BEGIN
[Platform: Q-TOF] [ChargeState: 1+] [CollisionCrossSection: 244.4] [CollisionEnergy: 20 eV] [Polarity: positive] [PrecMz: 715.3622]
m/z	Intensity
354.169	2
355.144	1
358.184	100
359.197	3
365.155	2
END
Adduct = [2M+H]+
Formula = C16H22F3N5O
Rdbe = 7
